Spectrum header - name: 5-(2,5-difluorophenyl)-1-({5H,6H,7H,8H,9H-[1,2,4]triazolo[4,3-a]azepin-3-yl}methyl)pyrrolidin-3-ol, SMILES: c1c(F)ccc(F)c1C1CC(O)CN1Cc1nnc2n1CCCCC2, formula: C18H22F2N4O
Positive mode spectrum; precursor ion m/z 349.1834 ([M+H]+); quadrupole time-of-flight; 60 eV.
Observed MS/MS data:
MZ | relative abundance
--- | ---
127.0359 | 1000
138.1029 | 37
141.0513 | 34
145.0454 | 46
147.0608 | 50
152.0438 | 25
164.0439 | 28
165.0517 | 78
167.0671 | 160
182.0788 | 31
194.0784 | 25
CCS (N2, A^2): 180.2
